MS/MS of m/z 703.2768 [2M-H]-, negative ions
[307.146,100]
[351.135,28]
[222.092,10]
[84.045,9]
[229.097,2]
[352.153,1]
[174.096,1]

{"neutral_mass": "352.1423", "formula": "C20H20N2O4", "fragments": "351.135 C20H19N2O4-; 307.146 C19H19N2O2-; 222.092 C15H12NO-; 84.045 C4H6NO-", "smiles": "O=C(O)c1cccc(C(=O)NCc2cccc(CN3CCCC3=O)c2)c1", "instrument": "Bruker timsTOF Pro 2", "collision_energy": "60 eV", "ccs": "255.0"}
